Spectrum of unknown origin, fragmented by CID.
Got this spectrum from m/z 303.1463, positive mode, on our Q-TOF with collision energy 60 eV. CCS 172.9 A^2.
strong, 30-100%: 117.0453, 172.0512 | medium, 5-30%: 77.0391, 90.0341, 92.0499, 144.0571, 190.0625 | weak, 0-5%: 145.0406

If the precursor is [M+H]+, then M = 303.1463 - 1.0073 = 302.1390 Da.
Exam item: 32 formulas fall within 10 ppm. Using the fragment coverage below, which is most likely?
C12H19FN4O4 0.0 ppm, 100%
C15H18N4O3 +3.8 ppm, 100%
C13H15FN8 -4.5 ppm, 95%
C15H18F4N2 -5.3 ppm, 95%
Result: C15H18N4O3 (+3.8 ppm, RDBE 9). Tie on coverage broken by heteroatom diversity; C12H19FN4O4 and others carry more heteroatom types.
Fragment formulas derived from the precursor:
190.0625 C9H8N3O2+, loss of C6H11NO
172.0512 C9H6N3O+, loss of C6H13NO2
144.0571 C8H6N3+, loss of C7H13NO3
92.0499 C6H6N+, loss of C9H13N3O3
90.0341 C6H4N+, loss of C9H15N3O3
77.0391 C6H5+, loss of C9H14N4O3; phenyl
Verdict: O=C(NC1(CO)CCOCC1)c1ncn(-c2ccccc2)n1 (formula C15H18N4O3).
